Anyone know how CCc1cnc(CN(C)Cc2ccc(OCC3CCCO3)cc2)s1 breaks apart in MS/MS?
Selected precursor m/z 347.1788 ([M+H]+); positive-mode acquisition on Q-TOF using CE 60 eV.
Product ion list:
large [over 30%] | 107.050 [C7H7O+]
medium [5 to 30%] | 77.040 [C6H5+],85.066 [C5H9O+]
small [up to 5%] | 67.056 [C5H7+],79.055 [C6H7+]
